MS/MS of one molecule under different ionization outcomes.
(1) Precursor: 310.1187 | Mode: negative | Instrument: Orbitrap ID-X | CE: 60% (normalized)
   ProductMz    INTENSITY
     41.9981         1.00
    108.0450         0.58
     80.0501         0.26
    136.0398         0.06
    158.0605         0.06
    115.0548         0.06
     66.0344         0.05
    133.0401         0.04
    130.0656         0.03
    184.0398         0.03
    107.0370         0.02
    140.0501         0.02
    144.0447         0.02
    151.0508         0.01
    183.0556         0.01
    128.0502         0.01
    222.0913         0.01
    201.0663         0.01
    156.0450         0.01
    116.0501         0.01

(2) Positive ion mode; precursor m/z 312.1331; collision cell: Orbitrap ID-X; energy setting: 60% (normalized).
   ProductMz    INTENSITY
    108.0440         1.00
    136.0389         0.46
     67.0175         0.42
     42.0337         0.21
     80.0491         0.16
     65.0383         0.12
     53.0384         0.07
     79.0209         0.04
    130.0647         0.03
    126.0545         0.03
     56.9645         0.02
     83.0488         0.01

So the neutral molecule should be 311.1260 from 310.1187 as [M-H]-; 311.1258 from 312.1331 as [M+H]+.
MolecularFormula: C17H17N3O3
Key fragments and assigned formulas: from the [M-H]- precursor, 158.0605 C10H8NO-; 136.0398 C7H6NO2-; 108.0450 C6H6NO-; 80.0501 C5H6N-; 41.9981 CNO-
Structure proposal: Cc1cc(C(=O)N2Cc3ccccc3CC2C(N)=O)cc(=O)[nH]1
Name: (3S)-2-(2-hydroxy-6-methylpyridine-4-carbonyl)-1,2,3,4-tetrahydroisoquinoline-3-carboxamide
